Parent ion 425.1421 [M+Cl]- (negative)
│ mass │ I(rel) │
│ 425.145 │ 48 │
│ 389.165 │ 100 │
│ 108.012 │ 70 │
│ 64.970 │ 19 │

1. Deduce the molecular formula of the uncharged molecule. C19H26N4O3S
2. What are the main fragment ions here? 389.165 C19H25N4O3S-, 108.012 C2H6NO2S-, 64.970 HO2S-
3. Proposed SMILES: CCNS(=O)(=O)c1ccc(C)c(C(=O)N2CCCCC2c2ccnn2C)c1
4. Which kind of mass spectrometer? Orbitrap ID-X, MSn scans merged into one pseudo-MS2
5. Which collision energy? stepped or merged NCE 15/20/40/60
